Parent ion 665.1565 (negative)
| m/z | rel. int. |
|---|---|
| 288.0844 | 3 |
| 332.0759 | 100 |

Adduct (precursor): [2M-H]-. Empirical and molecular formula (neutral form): C14H14F3NO5. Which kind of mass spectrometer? Bruker timsTOF Pro 2. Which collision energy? 40 eV. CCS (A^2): 233.3.
